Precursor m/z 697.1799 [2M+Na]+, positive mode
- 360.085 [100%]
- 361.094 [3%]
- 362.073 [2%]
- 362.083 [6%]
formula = C14H18F3NO3S
instrument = Bruker timsTOF Pro 2
collision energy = 20 eV
ccs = 246.8
